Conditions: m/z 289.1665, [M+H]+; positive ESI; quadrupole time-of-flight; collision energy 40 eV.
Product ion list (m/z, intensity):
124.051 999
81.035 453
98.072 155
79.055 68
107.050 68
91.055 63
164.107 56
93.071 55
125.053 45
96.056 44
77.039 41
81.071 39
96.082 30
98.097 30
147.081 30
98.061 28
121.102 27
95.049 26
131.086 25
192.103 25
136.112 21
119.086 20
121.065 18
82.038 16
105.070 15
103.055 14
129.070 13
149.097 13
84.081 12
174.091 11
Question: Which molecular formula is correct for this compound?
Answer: C15H20N4O2
Question: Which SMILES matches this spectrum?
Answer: Cn1nccc1NC(=O)N1CCCCCC1c1ccco1
